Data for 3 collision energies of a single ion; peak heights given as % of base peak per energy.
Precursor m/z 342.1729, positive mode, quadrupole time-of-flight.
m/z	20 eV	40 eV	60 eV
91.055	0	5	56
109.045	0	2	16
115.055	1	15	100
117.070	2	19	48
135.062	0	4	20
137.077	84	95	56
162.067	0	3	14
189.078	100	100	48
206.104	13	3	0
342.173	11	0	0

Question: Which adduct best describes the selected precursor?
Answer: [M+H]+
Question: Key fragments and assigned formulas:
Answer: 206.104 C9H12N5O+; 189.078 C9H9N4O+; 162.067 C8H8N3O+; 137.077 C9H10F+; 135.062 C9H8F+; 109.045 C7H6F+; 91.055 C7H7+
Question: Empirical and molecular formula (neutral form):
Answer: C18H20FN5O
Question: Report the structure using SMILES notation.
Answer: Cc1cc(F)ccc1C(C)NC(=O)c1c(C)nn(C)c1-n1cccn1
Question: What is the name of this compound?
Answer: N-[(1R)-1-(4-fluoro-2-methylphenyl)ethyl]-2',5'-dimethyl-2'H-[1,3'-bipyrazole]-4'-carboxamide
